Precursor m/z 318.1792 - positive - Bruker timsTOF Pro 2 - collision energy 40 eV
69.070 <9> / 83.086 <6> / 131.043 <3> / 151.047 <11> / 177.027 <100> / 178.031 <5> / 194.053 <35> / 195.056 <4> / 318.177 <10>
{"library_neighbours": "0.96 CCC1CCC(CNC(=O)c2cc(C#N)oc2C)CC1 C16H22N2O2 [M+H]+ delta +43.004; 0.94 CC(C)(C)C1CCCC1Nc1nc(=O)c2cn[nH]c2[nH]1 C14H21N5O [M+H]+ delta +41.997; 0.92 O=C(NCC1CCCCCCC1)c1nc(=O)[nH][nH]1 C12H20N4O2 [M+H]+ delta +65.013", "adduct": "[M+H]+", "formula": "C15H22F3N3O", "rdbe": "5", "smiles": "CC1(C)CCCC1CCNC(=O)c1cnn(CC(F)(F)F)c1", "name": "N-[2-(2,2-dimethylcyclopentyl)ethyl]-1-(2,2,2-trifluoroethyl)-1H-pyrazole-4-carboxamide"}
